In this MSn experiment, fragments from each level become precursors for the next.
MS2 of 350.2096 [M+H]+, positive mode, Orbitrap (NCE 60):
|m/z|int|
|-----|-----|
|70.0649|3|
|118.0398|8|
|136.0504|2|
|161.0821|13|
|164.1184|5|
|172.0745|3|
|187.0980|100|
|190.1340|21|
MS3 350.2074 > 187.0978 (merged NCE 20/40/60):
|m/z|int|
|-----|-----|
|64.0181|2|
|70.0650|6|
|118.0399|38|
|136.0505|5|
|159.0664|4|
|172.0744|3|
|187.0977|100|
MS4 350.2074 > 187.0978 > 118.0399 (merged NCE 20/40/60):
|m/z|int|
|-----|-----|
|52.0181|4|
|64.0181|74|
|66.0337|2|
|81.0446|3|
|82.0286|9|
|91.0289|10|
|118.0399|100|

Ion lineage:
C19H24N7+ -(C9H13N3)-> C10H11N4+ -(C4H7N)-> C6H4N3+
{"formula": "C19H23N7", "smiles": "Cc1nc(C2CC2)nc(N2CCN(c3ncnc4[nH]ccc34)CC2)c1C"}
